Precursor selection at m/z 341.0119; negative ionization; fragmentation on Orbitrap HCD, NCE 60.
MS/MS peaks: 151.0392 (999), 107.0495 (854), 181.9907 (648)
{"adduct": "[M-H]-", "neutral_mass": "342.0190", "candidate_formulas": "C9H5F2N8O3P (+0.4 ppm), C17H11Cl2F3 (+0.5 ppm), C12H11ClN4O4S (+0.7 ppm), C10H19Cl2F2O2PS (+1.0 ppm), C15H12F2O3S2 (-1.2 ppm); 66 CHNOPSFCl formulas within 5 ppm", "formula": "C12H11ClN4O4S", "rdbe": "9", "groups": "ester, methoxy, sulfonamide, benzene ring, aryl chloride", "smiles": "COC(=O)c1ccccc1S(=O)(=O)NNc1ccc(Cl)nn1"}
